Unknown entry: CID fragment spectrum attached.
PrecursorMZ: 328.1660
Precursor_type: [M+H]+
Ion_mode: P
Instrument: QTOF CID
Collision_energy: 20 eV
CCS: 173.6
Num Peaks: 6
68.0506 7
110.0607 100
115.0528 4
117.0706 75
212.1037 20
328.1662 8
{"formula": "C18H21N3O3", "groups": "amide; benzene ring", "smiles": "Cc1noc(C)c1CN(C)C(=O)C(=O)NC1CCc2ccccc21"}
